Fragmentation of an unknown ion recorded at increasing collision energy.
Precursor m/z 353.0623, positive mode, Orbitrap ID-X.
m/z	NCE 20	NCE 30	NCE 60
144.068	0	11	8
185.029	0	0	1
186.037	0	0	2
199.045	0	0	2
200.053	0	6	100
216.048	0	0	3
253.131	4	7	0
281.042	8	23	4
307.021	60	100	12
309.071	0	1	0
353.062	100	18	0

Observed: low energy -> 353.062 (C15H17N2O4S2+) base peak; high energy -> 200.053 (C12H10NS+) base peak.
Q: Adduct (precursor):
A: [M+H]+
Q: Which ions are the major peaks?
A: 307.021 C13H11N2O3S2+; 281.042 C12H13N2O2S2+; 200.053 C12H10NS+
Q: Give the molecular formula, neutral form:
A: C15H16N2O4S2
Q: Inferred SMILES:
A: CCOC(=O)NS(=O)(=O)c1cnccc1Sc1cccc(C)c1
